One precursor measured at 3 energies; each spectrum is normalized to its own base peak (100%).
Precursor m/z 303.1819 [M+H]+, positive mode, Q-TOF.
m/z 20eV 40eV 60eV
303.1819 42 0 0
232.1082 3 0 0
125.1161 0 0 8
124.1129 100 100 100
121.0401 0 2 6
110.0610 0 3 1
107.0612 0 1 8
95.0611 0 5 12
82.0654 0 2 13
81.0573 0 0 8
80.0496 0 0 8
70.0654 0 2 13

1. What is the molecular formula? C16H22N4O2
2. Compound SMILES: O=C(CNC(=O)C(C1CC1)N1CCCC1)Nc1cccnc1
3. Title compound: 2-cyclopropyl-N-{[(pyridin-3-yl)carbamoyl]methyl}-2-(pyrrolidin-1-yl)acetamide
